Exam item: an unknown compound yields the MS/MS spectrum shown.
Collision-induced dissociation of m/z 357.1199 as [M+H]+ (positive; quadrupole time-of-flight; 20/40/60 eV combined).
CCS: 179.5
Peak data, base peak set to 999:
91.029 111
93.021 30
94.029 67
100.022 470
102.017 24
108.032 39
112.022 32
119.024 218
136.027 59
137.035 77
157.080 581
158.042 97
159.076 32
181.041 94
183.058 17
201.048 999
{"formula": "C15H18F2N4O2S", "name": "1-[6-(2,2-difluoroethoxy)pyridin-2-yl]-3-ethyl-3-[2-(1,3-thiazol-2-yl)ethyl]urea", "smiles": "CCN(CCc1nccs1)C(=O)Nc1cccc(OCC(F)F)n1"}
